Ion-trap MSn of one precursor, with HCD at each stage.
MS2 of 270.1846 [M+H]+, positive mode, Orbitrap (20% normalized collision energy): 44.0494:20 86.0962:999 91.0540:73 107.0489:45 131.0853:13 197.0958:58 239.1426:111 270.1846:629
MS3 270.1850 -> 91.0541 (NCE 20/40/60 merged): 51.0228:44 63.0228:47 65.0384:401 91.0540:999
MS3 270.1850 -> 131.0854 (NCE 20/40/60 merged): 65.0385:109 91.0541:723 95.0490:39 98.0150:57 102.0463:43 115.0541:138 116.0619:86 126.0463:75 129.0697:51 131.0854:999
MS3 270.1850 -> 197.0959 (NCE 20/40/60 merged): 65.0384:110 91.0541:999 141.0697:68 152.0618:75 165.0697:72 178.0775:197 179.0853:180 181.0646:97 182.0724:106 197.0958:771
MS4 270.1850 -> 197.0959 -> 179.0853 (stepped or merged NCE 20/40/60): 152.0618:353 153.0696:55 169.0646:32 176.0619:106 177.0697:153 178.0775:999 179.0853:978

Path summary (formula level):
C18H24NO+ -(C11H17NO)-> C7H7+
C18H24NO+ -(C8H13NO)-> C10H11+
C18H24NO+ -(C4H11N)-> C14H13O+ -(H2O)-> C14H11+
Elemental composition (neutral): C18H23NO
Report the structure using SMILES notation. c1ccc(Cc2ccccc2OCCCCNC)cc1
Proposed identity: Bifemelane
